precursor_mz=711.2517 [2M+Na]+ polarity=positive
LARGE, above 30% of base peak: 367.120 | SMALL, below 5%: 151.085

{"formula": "C17H20N4O2S", "fragments": "367.120 C17H20N4NaO2S+", "smiles": "Cc1ccc(-c2ncccc2NC(=O)N2CCCC(C(N)=O)C2)s1", "instrument": "Bruker timsTOF Pro 2", "collision_energy": "20/40/60 eV combined", "ccs": "243.9"}
